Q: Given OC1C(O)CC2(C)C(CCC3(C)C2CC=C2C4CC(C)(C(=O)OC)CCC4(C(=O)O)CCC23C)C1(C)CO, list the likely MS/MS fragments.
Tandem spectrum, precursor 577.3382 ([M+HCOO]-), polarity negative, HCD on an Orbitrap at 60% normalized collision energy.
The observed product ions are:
Strong [30-100%] | 531.333
Medium [5-30%] | 405.280 427.285 435.290 453.301
Weak [0-5%] | 44.998 407.295 423.289 437.305 455.315
